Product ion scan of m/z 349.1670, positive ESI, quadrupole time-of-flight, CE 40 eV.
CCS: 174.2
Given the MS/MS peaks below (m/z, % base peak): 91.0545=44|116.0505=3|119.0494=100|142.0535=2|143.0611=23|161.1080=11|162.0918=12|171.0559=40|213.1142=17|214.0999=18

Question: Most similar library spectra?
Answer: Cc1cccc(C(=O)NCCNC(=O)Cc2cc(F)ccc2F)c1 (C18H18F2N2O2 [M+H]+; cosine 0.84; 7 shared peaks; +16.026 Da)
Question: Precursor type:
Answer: [M+H]+
Question: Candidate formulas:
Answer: C20H20N4O2 (+3.2 ppm), C15H26FN2O4P (-4.9 ppm), C17H24N4O2S (-6.5 ppm), C17H30ClO3P (-6.9 ppm); 59 CHNOPSFCl formulas within 10 ppm
Question: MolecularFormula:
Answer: C20H20N4O2
Question: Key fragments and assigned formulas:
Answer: 214.0999 C12H12N3O+, 171.0559 C10H7N2O+, 143.0611 C9H7N2+, 119.0494 C8H7O+, 91.0545 C7H7+
Question: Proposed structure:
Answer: c1ccnn1-c1cccc(C(=O)NCCNC(=O)c2cccc(C)c2)c1
